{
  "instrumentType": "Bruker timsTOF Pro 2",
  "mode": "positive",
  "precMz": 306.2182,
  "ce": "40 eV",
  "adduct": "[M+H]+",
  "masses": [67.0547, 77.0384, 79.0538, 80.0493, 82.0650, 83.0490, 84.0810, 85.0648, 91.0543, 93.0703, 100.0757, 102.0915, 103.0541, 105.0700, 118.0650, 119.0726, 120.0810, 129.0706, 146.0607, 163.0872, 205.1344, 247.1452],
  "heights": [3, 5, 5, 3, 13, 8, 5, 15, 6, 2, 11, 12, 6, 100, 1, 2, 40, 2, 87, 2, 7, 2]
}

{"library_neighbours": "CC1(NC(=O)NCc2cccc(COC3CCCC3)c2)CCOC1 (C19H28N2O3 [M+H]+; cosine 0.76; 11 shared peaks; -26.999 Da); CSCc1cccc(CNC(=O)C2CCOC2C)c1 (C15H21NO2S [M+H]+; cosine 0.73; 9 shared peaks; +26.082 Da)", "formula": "C17H27N3O2", "fragments": "146.0607 C9H8NO+; 120.0810 C8H10N+; 105.0700 C8H9+; 85.0648 C5H9O+; 82.0650 C5H8N+", "diagnostic_ions": "91.0543 = benzyl/tropylium, 77.0384 = phenyl", "smiles": "CCN(C)Cc1cccc(CNC(=O)NCC2CCCO2)c1"}
